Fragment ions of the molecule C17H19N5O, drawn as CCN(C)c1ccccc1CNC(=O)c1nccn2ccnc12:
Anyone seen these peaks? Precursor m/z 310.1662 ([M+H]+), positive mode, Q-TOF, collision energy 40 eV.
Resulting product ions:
91.0541 <46>[C7H7+] 118.0398 <32>[C6H4N3+] 118.0654 <138>[C8H8N+] 120.0812 <184>[C8H10N+] 133.0885 <67>[C9H11N+] 146.0349 <52>[C7H4N3O+] 148.1127 <1000>[C10H14N+]
